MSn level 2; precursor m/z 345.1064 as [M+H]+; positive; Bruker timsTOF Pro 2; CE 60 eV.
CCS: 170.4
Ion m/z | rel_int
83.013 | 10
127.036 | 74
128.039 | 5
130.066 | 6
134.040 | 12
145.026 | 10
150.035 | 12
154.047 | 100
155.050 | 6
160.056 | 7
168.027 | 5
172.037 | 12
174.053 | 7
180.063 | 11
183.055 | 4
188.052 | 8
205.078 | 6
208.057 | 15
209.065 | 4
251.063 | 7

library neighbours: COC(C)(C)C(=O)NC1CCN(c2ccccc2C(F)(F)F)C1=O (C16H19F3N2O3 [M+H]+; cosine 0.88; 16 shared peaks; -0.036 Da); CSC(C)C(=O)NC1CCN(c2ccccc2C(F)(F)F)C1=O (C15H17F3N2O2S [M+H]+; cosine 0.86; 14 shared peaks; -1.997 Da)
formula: C15H15F3N2O4
fragments: 208.057 C11H8F2NO+, 150.035 C8H5FNO+, 127.036 C7H5F2+
groups: carboxylic acid, amide, lactam, benzene ring, trifluoromethyl
smiles: CC(C(=O)O)C(=O)NC1CCN(c2ccccc2C(F)(F)F)C1=O
